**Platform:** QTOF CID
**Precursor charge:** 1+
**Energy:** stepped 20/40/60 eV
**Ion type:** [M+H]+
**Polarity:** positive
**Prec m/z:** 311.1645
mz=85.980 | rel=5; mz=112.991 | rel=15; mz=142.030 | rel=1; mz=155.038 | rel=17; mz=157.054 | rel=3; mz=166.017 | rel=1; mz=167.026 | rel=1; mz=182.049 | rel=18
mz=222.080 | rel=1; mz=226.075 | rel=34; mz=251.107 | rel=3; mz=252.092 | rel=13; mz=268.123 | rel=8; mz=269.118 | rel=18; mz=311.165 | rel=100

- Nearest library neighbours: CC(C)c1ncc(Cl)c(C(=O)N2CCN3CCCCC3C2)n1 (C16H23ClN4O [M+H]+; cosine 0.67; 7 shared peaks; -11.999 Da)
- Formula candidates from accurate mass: C11H24FN4O3P (+0.7 ppm), C15H23ClN4O (+3.8 ppm), C8H17F3N10 (-5.6 ppm), C14H27ClO5 (+8.1 ppm); 32 CHNOPSFCl formulas within 10 ppm
- What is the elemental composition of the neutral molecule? C15H23ClN4O
- Annotation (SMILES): CC(C)c1ncc(Cl)c(C(=O)N2CCN(C(C)C)CC2)n1
